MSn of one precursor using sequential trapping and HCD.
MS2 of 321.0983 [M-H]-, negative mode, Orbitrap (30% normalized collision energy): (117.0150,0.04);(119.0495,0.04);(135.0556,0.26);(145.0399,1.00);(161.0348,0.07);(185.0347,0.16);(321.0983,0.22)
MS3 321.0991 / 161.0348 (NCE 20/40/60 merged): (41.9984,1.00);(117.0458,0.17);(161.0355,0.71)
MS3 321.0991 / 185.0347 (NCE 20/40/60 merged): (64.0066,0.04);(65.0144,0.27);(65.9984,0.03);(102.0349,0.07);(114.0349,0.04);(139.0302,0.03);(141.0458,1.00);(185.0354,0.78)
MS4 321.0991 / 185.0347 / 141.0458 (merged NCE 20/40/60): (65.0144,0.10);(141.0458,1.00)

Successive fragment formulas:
C17H13N4O3-, minus C9H8N2O gives C8H5N2O2-
C17H13N4O3-, minus C7H8N2O gives C10H5N2O2-, minus CO2 gives C9H5N2-
{"formula": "C17H14N4O3", "smiles": "O=C(Cn1cnc2ccccc2c1=O)NNC(=O)c1ccccc1"}
